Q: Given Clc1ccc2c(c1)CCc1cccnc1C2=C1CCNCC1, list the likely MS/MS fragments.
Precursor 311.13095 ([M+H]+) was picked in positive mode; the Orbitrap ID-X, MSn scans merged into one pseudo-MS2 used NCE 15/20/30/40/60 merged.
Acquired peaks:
peak_mz   Intensity annotation
213.06990 65        C17H9+
240.08066 323
241.08844 335       C18H11N+
242.09625 248       C18H12N+
243.10397 302       C18H13N+
244.11175 65        C18H14N+
256.11176 90
258.12732 502       C19H16N+
259.13519 999       C19H17N+
282.10430 185       C18H17ClN+
294.10424 340       C19H17ClN+
311.13094 808       C19H20ClN2+
